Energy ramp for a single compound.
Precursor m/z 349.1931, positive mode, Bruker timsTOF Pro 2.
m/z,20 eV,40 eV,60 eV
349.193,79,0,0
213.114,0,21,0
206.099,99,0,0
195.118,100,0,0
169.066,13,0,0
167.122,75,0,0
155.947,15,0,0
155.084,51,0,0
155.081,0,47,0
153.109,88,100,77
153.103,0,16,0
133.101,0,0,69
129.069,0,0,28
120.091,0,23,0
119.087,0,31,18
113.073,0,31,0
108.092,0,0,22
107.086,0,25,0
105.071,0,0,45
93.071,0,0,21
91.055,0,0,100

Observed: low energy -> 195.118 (C12H16FO+) base peak; high energy -> 91.055 (C7H7+) base peak.
Precursor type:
[M+H]+
Interpreted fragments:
213.114 C14H15NO+; 206.099 C12H13FNO+; 195.118 C12H16FO+; 167.122 C11H16F+; 155.084 C12H11+; 155.081 C7H11N2O2+; 153.109 C10H14F+; 133.101 C10H13+
MolecularFormula:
C19H25FN2O3
Assigned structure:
O=C1CC(N(C(=O)CC23CC4CC(CC(F)(C4)C2)C3)C2CC2)C(=O)N1
